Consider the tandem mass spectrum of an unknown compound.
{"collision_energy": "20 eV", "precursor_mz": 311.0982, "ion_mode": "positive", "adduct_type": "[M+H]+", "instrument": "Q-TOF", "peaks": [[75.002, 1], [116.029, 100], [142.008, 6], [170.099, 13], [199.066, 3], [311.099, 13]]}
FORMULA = C13H15FN4O2S
SMILES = Cc1nnc(NC(=O)NCC(C)Oc2ccccc2F)s1
